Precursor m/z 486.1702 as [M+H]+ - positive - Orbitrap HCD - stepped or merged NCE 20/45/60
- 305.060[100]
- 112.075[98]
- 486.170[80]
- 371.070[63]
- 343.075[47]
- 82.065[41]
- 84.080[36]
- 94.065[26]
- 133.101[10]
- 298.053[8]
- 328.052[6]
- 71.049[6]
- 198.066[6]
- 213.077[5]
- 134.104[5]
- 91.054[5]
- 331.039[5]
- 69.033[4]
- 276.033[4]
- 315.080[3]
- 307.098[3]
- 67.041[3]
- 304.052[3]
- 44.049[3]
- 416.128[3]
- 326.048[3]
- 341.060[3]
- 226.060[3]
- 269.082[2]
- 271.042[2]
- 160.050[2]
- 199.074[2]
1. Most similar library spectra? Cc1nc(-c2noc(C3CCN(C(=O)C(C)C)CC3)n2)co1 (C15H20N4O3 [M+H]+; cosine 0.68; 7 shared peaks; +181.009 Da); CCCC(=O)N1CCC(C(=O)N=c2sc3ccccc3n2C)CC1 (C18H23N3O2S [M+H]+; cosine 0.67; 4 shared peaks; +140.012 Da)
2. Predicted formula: C24H25ClFN5O3
3. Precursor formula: C24H26ClFN5O3+
4. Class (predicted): Diazanaphthalenes / Benzodiazines
5. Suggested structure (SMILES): CN(C)CC=CC(=O)Nc1cc2c(Nc3ccc(F)c(Cl)c3)ncnc2cc1OC1CCOC1
6. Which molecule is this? Afatinib
